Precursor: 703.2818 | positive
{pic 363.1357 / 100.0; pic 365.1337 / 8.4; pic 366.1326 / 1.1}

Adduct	[2M+Na]+
Formula	C16H24N2O4S
Rdbe	6
Instrument	Bruker timsTOF Pro 2
Collision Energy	20 eV
Ccs	267.4
